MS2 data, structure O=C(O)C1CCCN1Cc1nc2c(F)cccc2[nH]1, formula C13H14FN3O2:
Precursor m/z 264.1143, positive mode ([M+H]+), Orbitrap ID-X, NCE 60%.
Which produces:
<5%: 82.0648 [C5H8N+] / 137.0508 [C7H6FN2+]
5-30%: 128.0703 [C6H10NO2+] / 149.0507 [C8H6FN2+]
>30%: 70.0648 [C4H8N+] / 100.0754 [C5H10NO+]
